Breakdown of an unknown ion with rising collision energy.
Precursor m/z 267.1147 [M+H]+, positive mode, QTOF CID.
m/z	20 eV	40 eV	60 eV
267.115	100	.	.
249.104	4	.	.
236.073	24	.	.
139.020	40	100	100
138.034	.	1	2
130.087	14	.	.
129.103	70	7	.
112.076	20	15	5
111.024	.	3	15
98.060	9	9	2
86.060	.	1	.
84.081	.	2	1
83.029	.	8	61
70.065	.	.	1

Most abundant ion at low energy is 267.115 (C13H16FN2O3+); at high energy it is 139.020 (C7H4FO2+).
fragments	236.073 C12H11FNO3+, 139.020 C7H4FO2+, 129.103 C6H13N2O+, 112.076 C6H10NO+, 111.024 C6H4FO+, 83.029 C5H4F+
formula	C13H15FN2O3
smiles	c1(O)cccc(F)c1C(=O)NC1CCC(=O)N(C)C1
